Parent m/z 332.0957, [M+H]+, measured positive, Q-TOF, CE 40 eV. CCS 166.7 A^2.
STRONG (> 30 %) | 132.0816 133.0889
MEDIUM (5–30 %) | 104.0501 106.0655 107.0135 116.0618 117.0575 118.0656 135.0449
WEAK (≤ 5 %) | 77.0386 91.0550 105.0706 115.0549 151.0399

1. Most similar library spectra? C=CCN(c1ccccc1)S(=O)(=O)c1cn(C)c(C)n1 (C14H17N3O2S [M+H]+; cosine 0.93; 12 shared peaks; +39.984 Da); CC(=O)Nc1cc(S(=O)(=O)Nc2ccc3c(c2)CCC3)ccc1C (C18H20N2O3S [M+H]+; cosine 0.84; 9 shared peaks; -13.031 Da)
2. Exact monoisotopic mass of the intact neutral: 331.0878
3. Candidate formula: C17H17NO4S
4. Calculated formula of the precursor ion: C17H18NO4S+
5. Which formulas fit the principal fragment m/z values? 133.0889 C9H11N+, 132.0816 C9H10N+, 106.0655 C7H8N+
6. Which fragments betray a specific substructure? 77.0386 = phenyl
7. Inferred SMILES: C=CCN(c1ccccc1)S(=O)(=O)c1ccc2c(c1)OCCO2
